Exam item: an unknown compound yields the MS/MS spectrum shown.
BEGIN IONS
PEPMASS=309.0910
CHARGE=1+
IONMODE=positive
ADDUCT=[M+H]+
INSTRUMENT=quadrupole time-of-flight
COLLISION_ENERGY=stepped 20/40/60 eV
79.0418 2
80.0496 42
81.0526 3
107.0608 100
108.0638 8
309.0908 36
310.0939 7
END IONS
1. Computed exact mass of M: 308.0831
2. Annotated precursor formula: C14H17N2O4S+
3. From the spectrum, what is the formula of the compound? C14H16N2O4S
4. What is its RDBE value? 8
5. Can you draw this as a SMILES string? COc1ccc(S(=O)(=O)NCc2ccncc2)cc1OC
